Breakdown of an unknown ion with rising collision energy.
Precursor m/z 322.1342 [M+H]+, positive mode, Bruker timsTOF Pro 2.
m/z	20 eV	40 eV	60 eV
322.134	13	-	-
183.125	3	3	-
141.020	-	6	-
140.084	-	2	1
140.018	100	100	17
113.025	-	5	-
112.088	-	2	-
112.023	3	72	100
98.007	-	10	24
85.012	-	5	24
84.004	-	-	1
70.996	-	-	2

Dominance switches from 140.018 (C6H6NOS+) to 112.023 (C5H6NS+) across the collision energy range.
What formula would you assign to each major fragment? 140.018 C6H6NOS+; 112.023 C5H6NS+; 98.007 C4H4NS+
So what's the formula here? C14H19N5O2S
SMILES: CCc1n[nH]c(C2CN(C(=O)CCc3cscn3)CCO2)n1
Identity: 1-[2-(3-ethyl-1H-1,2,4-triazol-5-yl)morpholin-4-yl]-3-(1,3-thiazol-4-yl)propan-1-one
